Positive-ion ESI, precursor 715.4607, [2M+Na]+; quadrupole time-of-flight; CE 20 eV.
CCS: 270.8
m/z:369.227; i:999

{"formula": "C19H30N4O2", "fragments": "369.227 C19H30N4NaO2+"}
